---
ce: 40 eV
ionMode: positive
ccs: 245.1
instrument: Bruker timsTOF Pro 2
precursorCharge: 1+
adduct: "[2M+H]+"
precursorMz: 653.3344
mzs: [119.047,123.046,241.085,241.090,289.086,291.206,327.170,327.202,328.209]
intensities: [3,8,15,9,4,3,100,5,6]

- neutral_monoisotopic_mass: 326.1630
- Formula: C19H22N2O3
- double_bond_equivalents: 10
- Putative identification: 1-[2-(2-phenoxyethoxy)benzoyl]pyrrolidin-3-amine
- SMILES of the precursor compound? NC1CCN(C(=O)c2ccccc2OCCOc2ccccc2)C1
